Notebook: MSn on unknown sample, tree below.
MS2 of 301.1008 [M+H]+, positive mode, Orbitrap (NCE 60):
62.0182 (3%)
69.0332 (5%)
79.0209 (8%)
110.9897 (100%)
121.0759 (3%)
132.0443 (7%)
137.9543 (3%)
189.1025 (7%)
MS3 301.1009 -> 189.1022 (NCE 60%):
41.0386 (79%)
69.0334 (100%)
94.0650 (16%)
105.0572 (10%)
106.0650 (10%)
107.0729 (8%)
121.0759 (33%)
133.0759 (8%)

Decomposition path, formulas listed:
C16H17N2O2S+ -(C5H4OS)-> C11H13N2O+
FORMULA	C16H16N2O2S
SMILES	Cc1cc(NC(=O)c2ccsc2)ccc1N1CCCC1=O
